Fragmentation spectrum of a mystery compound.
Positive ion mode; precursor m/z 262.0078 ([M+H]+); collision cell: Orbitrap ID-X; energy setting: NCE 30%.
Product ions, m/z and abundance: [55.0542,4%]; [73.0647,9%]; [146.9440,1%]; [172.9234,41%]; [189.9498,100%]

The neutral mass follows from [M+H]+ as 262.0078 - 1.0073 = 261.0005 Da.
Elemental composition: C9H12BrNO3, +1.8 ppm, RDBE 4.
Sub-formulas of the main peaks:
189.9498 C5H5BrNO2+, loss of C4H8O
172.9234 C5H2BrO2+, loss of C4H11NO
73.0647 C4H9O+, loss of C5H4BrNO2
55.0542 C4H7+, loss of C5H6BrNO3
Portions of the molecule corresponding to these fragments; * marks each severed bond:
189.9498 *NC(=O)c1ccc(Br)o1
172.9234 *C(=O)c1ccc(Br)o1
73.0647 *C(C)(C)CO
55.0542 *CC(*)(C)C
Note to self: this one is CC(C)(CO)NC(=O)c1ccc(Br)o1, C9H12BrNO3.
